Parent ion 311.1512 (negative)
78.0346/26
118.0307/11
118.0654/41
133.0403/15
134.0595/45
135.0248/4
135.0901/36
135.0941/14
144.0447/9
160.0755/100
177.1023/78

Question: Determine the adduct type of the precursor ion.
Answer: [M-H]-
Question: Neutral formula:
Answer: C17H20N4O2
Question: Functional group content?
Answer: amide; urea; benzene ring; pyridine
Question: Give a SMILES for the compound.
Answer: CC(=O)Nc1cccc(C(C)NC(=O)NCc2cccnc2)c1
Question: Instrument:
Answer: Bruker timsTOF Pro 2
Question: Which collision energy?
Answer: 40 eV
Question: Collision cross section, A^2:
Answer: 173.6
